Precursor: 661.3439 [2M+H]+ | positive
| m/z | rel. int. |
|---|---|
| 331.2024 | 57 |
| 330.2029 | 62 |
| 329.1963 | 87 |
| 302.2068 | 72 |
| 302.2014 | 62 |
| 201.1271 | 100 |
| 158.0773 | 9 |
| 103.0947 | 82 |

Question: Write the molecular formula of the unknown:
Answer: C17H22N4O3
Question: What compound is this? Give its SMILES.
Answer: COCCn1cc(C(=O)Nc2cc(C(=O)N(C)C)ccc2C)cn1
Question: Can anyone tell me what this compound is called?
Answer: N-[5-(dimethylcarbamoyl)-2-methylphenyl]-1-(2-methoxyethyl)-1H-pyrazole-4-carboxamide
Question: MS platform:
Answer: Bruker timsTOF Pro 2
Question: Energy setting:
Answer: 40 eV
Question: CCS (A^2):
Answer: 260.0
